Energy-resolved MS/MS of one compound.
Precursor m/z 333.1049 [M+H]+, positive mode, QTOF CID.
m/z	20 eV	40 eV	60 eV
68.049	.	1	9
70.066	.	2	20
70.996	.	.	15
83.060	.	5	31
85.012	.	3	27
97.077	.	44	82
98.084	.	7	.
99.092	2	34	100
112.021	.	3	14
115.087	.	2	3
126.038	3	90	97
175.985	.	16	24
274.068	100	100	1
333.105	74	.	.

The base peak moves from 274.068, C10H16N3O2S2+, at the lowest energy to 99.092, C5H11N2+, at the highest.
Question: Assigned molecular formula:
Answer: C12H20N4O3S2
Question: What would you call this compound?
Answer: 2-{4-[(2,4-dimethyl-1,3-thiazol-5-yl)sulfonyl]piperazin-1-yl}-N-methylacetamide
Question: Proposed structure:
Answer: C1CN(S(=O)(=O)c2sc(C)nc2C)CCN1CC(=O)NC
